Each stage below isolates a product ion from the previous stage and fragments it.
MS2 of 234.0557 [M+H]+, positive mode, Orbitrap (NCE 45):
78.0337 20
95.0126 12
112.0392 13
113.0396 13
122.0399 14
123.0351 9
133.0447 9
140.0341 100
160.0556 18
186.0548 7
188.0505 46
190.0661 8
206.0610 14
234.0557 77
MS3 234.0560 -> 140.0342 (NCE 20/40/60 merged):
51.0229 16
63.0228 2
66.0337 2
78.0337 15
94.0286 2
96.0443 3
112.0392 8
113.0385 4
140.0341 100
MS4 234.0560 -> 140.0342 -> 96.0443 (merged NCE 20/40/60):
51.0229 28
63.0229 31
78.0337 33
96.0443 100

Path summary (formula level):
C12H9FNO3+ -(C6H3F)-> C6H6NO3+ -(CO2)-> C5H6NO+
formula	C12H8FNO3
smiles	O=C(O)c1ccc(=O)n(-c2cccc(F)c2)c1
